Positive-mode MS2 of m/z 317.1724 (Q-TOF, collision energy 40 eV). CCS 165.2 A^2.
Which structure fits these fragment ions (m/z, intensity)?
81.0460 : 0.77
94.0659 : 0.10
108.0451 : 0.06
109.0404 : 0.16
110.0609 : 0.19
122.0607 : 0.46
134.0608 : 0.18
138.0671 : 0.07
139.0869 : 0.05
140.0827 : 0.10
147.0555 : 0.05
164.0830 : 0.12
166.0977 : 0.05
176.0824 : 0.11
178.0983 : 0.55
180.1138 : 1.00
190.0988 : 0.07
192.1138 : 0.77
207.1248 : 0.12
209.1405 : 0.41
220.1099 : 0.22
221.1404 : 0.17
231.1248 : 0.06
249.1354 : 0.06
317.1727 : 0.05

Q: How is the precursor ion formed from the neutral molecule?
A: [M+H]+
Q: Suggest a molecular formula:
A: C15H20N6O2
Q: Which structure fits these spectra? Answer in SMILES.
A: CN(C)c1nc(O)cc(C2CCN(C(=O)Cn3cccn3)C2)n1
